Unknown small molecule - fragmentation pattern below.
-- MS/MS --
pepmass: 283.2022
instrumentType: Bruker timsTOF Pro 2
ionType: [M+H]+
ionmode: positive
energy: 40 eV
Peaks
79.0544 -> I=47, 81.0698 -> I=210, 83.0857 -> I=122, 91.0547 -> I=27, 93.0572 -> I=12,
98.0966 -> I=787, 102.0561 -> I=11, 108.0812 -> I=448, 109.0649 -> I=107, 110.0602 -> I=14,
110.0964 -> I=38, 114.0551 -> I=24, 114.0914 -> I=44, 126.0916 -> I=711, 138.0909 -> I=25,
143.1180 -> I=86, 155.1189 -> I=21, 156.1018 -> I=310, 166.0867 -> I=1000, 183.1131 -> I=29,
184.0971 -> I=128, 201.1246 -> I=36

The [M+H]+ assignment implies a neutral mass of 283.2022 - 1.0073 = 282.1949 Da.
We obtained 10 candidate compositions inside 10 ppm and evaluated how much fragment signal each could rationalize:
C8H26N8OS -0.4 ppm, 53%
C15H26N2O3 +2.1 ppm, 99%
C13H23FN6 -6.7 ppm, 40%
C8H23FN8O2 +7.5 ppm, 49%
Assigned: C15H26N2O3; ppm error +2.1; rings + double bonds 4.
Which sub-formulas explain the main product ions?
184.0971 C9H14NO3+, loss of C6H13N
166.0867 C9H12NO2+, loss of C6H15NO
156.1018 C8H14NO2+, loss of C7H13NO
126.0916 C7H12NO+, loss of C8H15NO2
109.0649 C7H9O+, loss of C8H18N2O2
108.0812 C7H10N+, loss of C8H17NO3
98.0966 C6H12N+, loss of C9H15NO3
83.0857 C6H11+, loss of C9H16N2O3
81.0698 C6H9+, loss of C9H18N2O3
Which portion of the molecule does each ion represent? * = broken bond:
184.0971 *OCC(=O)N1CC(C(*)=O)CCC1C
166.0867 *CC(=O)N1CC(C(*)=O)CCC1C
98.0966 *C1CCC(C)N(*)C1
83.0857 *C1CCCCC1
Annotated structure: 1-[2-(cyclohexyloxy)acetyl]-6-methylpiperidine-3-carboxamide (C15H26N2O3), CC1CCC(C(N)=O)CN1C(=O)COC1CCCCC1
